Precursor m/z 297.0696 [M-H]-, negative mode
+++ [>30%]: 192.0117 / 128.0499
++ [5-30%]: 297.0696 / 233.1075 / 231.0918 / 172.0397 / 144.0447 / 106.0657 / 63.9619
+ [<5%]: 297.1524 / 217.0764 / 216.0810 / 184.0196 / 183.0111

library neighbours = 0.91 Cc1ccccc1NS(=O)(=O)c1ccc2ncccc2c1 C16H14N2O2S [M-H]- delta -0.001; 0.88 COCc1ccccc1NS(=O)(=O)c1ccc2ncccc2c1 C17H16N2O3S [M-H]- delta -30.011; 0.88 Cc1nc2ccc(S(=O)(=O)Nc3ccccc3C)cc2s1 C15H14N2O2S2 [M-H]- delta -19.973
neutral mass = 298.0776
formula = C16H14N2O2S
fragments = 192.0117 C9H6NO2S-; 128.0499 C9H6N-; 106.0657 C7H8N-; 63.9619 O2S-
smiles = Cc1ccccc1NS(=O)(=O)c1cccc2ncccc12
instrument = Orbitrap ID-X
collision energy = 45% (normalized)
